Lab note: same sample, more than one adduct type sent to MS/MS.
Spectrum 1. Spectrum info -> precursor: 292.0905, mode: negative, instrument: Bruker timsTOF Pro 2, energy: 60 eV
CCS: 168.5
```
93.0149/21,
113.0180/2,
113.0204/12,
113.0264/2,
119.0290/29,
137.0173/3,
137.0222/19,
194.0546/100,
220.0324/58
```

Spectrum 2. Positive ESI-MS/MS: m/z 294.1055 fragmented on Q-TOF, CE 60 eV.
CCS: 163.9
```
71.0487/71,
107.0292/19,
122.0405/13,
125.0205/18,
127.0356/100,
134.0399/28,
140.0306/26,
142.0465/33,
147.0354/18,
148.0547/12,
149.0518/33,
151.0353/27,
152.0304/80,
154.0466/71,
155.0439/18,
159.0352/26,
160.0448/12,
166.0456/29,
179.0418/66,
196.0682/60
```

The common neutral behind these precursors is 293.0978 from 292.0905 as [M-H]-; 293.0982 from 294.1055 as [M+H]+.
{"formula": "C14H13F2N3O2", "fragments": "from the [M-H]- precursor, 220.0324 C10H4F2N3O-, 194.0546 C9H6F2N3-, 113.0204 C6H3F2-, 93.0149 C6H2F-", "smiles": "Fc1cccc(F)c1-c1cc(NC(=O)C2CCCO2)n[nH]1"}
